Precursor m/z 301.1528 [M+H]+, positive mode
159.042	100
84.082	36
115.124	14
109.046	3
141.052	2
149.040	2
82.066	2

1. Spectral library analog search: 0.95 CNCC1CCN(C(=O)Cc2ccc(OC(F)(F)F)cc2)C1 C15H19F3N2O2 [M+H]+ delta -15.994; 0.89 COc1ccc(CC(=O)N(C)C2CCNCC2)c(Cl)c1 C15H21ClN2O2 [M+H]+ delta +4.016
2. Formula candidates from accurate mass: C12H20F4N2O2 (-1.9 ppm), C15H19F3N2O (+1.9 ppm), C12H26ClFN2OS (+5.6 ppm), C17H20N2O3 (-6.2 ppm); 30 CHNOPSFCl formulas within 10 ppm
3. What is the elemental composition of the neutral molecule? C15H19F3N2O
4. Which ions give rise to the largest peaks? 159.042 C8H6F3+; 115.124 C6H15N2+; 84.082 C5H10N+
5. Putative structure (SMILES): c1ccc(C(F)(F)F)cc1CC(=O)N1CCC(CNC)C1
6. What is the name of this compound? 1-{3-[(methylamino)methyl]pyrrolidin-1-yl}-2-[3-(trifluoromethyl)phenyl]ethan-1-one
7. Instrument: Bruker timsTOF Pro 2
8. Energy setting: 40 eV
9. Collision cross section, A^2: 160.4
